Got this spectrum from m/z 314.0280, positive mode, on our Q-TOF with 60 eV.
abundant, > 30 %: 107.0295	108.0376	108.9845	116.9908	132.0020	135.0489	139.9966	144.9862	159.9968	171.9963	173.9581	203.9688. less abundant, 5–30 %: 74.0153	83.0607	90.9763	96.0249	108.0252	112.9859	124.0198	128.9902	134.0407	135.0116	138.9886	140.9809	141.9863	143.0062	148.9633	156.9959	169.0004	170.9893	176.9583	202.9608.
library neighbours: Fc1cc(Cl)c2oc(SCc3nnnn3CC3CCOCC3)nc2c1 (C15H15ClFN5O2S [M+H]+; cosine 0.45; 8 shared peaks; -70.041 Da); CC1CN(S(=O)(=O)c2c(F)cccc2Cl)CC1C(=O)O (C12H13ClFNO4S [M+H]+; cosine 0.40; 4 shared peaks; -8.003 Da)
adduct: [M+H]+
candidate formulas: C8H12FN3O5S2 (+1.5 ppm), C11H9ClFN5OS (+2.2 ppm), C7H7F3N5O4P (+6.2 ppm), C16H5F2NO4 (+6.6 ppm), C8H13ClN3O6P (-7.4 ppm); 73 CHNOPSFCl formulas within 10 ppm
formula: C11H9ClFN5OS
fragments: 203.9688 C7H4ClFNOS+, 173.9581 C6H2ClFNS+, 139.9966 C6H3FNS+, 138.9886 C6H2FNS+, 108.0252 C6H3FN+
name: 7-chloro-5-fluoro-2-{[1-(1-methyl-1H-1,2,3,4-tetrazol-5-yl)ethyl]sulfanyl}-1,3-benzoxazole
smiles: CC(Sc1nc2cc(F)cc(Cl)c2o1)c1nnnn1C
